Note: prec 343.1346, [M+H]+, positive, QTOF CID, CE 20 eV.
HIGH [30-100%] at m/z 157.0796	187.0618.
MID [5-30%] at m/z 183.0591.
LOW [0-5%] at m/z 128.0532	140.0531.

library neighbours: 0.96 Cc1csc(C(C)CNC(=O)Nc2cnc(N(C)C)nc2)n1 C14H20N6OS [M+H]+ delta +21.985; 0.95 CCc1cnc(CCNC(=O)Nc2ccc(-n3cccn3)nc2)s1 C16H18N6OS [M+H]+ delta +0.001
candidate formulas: C16H18N6OS (+3.0 ppm), C11H18F4N6S (+6.9 ppm), C9H23N6O4PS (+10.0 ppm); 73 CHNOPSFCl formulas within 10 ppm
formula: C16H18N6OS
precursor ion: C16H19N6OS+
fragments: 187.0618 C9H7N4O+; 183.0591 C8H11N2OS+; 157.0796 C7H13N2S+
smiles: Cc1csc(C(C)CNC(=O)Nc2ccc(-n3cccn3)nc2)n1
